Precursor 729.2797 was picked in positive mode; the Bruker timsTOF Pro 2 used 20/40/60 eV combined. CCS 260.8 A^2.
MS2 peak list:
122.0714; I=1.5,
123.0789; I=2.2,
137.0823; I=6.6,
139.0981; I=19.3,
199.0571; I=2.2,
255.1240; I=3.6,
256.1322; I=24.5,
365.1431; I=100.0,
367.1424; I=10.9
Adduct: [2M+H]+
Formula: C20H20N4OS
Fragments: 365.1431 C20H21N4OS+; 139.0981 C6H11N4+; 137.0823 C6H9N4+
Smiles: O=C(NCc1nnc2n1CCC2)C(Sc1ccccc1)c1ccccc1
